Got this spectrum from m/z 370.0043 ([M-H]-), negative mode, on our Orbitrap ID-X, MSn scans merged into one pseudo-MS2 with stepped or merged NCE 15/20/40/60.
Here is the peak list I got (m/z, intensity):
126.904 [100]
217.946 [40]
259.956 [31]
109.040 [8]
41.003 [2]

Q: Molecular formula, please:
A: C13H14IN3O2
Q: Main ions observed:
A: 259.956 C8H7INO-, 217.946 C6H5IN-, 126.904 I-, 109.040 C5H5N2O-
Q: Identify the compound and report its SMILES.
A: CC1=NNC(=O)C(CC(=O)Nc2ccc(I)cc2)C1
